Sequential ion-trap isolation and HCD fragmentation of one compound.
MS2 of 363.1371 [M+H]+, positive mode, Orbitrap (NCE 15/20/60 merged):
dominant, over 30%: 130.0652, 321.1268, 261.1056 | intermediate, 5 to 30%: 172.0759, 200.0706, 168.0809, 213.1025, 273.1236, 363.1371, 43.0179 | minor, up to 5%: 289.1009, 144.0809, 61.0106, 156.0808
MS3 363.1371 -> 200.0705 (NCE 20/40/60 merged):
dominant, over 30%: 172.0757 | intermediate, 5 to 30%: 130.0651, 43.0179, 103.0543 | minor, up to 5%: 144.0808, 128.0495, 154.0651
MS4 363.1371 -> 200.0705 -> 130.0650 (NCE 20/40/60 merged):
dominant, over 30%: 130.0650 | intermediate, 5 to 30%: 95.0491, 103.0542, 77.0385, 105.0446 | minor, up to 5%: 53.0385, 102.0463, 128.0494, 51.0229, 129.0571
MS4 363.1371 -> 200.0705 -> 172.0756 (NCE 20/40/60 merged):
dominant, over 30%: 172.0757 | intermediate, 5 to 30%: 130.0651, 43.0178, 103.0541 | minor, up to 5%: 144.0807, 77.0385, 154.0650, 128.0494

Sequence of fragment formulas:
C18H23N2O4S+ -(C6H13NO2S)-> C12H10NO2+ -(C3H2O2)-> C9H8N+
C18H23N2O4S+ -(C6H13NO2S)-> C12H10NO2+ -(CO)-> C11H10NO+
FORMULA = C18H22N2O4S
CLASS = Amino acids, peptides, and analogues
SMILES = COC(=O)C(CCSC)NC(=O)Cn1cc(C(C)=O)c2ccccc21
